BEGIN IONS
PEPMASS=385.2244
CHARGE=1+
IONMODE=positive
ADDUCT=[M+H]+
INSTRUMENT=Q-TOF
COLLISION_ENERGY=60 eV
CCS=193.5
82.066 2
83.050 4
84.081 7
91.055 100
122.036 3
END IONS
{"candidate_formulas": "C21H28N4O3 (+2.6 ppm), C12H33N8O2PS (-3.5 ppm), C11H26F2N10O3 (+3.6 ppm); 57 CHNOPSFCl formulas within 10 ppm", "formula": "C21H28N4O3", "fragments": "91.055 C7H7+, 84.081 C5H10N+, 83.050 C5H7O+", "diagnostic_ions": "91.055 = benzyl/tropylium, 84.081 = tetrahydropyridinium (piperidine type)", "smiles": "O=C(Nc1cnn(Cc2ccccc2)c1)N1CCC(OCC2CCOC2)CC1"}
